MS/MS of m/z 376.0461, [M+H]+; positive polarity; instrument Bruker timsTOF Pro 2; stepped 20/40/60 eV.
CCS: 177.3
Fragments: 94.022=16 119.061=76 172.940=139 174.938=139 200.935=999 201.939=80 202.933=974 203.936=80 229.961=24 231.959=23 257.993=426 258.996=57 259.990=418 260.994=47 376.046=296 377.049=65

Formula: C17H15BrFN3O
Smiles: O=C(NCCCn1cnc2ccccc21)c1cc(F)ccc1Br
